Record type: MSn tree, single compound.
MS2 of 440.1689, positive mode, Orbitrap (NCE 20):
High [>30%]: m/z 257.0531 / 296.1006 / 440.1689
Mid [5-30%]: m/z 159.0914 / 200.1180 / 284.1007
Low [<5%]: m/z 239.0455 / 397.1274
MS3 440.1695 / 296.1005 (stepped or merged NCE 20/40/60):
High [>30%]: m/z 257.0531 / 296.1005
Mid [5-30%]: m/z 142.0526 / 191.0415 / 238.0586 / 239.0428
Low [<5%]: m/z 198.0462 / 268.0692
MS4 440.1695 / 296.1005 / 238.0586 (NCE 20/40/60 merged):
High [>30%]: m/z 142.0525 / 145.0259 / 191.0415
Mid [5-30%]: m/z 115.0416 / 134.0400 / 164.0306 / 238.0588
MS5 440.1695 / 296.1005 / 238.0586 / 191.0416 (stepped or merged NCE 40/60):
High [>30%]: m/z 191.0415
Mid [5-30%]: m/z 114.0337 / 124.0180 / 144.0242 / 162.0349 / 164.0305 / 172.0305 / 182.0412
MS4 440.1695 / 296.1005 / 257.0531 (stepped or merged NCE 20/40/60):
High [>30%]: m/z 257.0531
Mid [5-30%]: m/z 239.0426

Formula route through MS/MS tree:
C23H21F3N5O+, minus C9H8N2 gives C14H13F3N3O+, minus C3H6O gives C11H7F3N3+, minus CH2FN gives C10H5F2N2+
C23H21F3N5O+, minus C9H8N2 gives C14H13F3N3O+, minus FH6N gives C14H7F2N2O+
Which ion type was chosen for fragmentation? [M+H]+. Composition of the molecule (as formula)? C23H20F3N5O. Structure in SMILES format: N#Cc1ccc(N2CCCN(C(=O)c3ccn(-c4cccc(C(F)(F)F)c4)n3)CC2)cc1.
